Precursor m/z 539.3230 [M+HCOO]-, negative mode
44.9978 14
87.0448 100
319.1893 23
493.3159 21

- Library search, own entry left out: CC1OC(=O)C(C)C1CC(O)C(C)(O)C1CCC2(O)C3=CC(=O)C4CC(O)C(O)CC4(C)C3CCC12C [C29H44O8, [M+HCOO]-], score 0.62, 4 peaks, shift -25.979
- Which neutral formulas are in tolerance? C28H46O7 (+0.9 ppm), C25H47FO8 (-1.4 ppm), C22H47FN6OS2 (+2.3 ppm), C17H39F5N10O (+3.9 ppm), C26H52Cl2N2S (+4.0 ppm); 40 CHNOPSFCl formulas within 5 ppm
- What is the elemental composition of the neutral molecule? C28H46O7
- Proposed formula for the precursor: C29H47O9-
- Which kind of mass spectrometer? Orbitrap ID-X
- Energy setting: 30% (normalized)
